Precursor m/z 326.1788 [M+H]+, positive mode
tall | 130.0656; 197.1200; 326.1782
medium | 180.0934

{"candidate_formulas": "C12H28ClN5OS (+3.7 ppm), C18H20FN5 (+3.8 ppm), C15H24FN5S (-6.5 ppm), C14H29Cl2N3O (+8.5 ppm); 25 CHNOPSFCl formulas within 10 ppm", "formula": "C18H20FN5", "fragments": "197.1200 C9H14FN4+; 180.0934 C9H11FN3+; 130.0656 C9H8N+", "smiles": "FC1CC(CNCc2cccc3[nH]ccc23)N(c2cccnn2)C1", "name": "{[(2S,4S)-4-fluoro-1-(pyridazin-3-yl)pyrrolidin-2-yl]methyl}[(1H-indol-4-yl)methyl]amine", "instrument": "Bruker timsTOF Pro 2", "collision_energy": "20 eV"}
